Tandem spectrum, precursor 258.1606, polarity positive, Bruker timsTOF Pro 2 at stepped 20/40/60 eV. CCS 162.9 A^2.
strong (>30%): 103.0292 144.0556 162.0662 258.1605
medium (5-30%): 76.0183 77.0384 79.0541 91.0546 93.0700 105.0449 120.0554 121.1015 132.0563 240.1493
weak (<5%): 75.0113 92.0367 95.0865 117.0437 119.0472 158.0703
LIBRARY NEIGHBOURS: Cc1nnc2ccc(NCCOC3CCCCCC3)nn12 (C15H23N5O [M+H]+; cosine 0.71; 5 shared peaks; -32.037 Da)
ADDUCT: [M+H-H2O]+
CANDIDATE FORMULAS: C8H21N9S (-0.6 ppm), C15H21N3O2 (+1.9 ppm), C14H26ClNO2 (-4.8 ppm); 8 CHNOPSFCl formulas within 10 ppm
FORMULA: C15H21N3O2
FRAGMENTS: 240.1493 C15H18N3+, 162.0662 C8H8N3O+, 144.0556 C8H6N3+, 121.1015 C9H13+, 120.0554 C6H6N3+, 103.0292 C6H3N2+, 79.0541 C6H7+, 76.0183 C5H2N+
GROUPS: alcohol; nitrile; pyridine
SMILES: N#Cc1ccc(NC(CO)C(O)C2CCCCC2)nc1
